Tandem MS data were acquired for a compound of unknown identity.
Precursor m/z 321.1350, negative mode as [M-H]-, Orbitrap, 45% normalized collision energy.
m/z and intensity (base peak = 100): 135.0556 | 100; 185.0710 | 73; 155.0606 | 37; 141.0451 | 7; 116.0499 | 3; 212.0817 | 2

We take [M-H]-, so the intact neutral weighs 321.1350 + 1.0073 = 322.1423 Da.
Mass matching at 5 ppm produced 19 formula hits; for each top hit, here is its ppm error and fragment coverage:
C18H18N4O2 -2.2 ppm, 100%
C9H20FN8O2P -2.5 ppm, 100%
C11H15FN10O +2.6 ppm, 100%
Fragment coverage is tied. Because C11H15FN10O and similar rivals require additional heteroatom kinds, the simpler C18H18N4O2 is chosen (-2.2 ppm; RDBE 12).
Reading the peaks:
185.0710 C11H9N2O-, loss of C7H8N2O
155.0606 C10H7N2-, loss of C8H10N2O2
141.0451 C9H5N2-, loss of C9H12N2O2
135.0556 C7H7N2O-, loss of C11H10N2O
116.0499 C8H6N-, loss of C10H11N3O2
Substructures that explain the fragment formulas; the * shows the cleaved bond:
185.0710 *CCNC(=O)c1ccc2cc[nH]c2c1
135.0556 *n1cnc(C2CC2)cc1=O
116.0499 *c1ccc2cc[nH]c2c1
Best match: O=C(NCCn1cnc(C2CC2)cc1=O)c1ccc2cc[nH]c2c1 [C18H18N4O2]
